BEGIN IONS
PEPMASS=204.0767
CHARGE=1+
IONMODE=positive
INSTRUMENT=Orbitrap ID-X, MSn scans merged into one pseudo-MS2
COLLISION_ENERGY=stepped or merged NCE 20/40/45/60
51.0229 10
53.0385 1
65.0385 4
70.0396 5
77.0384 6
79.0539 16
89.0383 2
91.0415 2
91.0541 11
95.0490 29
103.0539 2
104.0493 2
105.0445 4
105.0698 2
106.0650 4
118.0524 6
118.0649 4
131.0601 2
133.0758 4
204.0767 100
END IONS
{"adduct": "[M+H]+", "candidate_formulas": "C10H9N3O2 (-0.3 ppm), C7H13ClF3N (+2.8 ppm), C5H10ClN7 (+4.0 ppm), C5H12F3N3S (-4.8 ppm)", "formula": "C10H9N3O2", "diagnostic_ions": "77.0384 = phenyl", "smiles": "n1cncn1-c1ccc(C(=O)O)c(C)c1"}
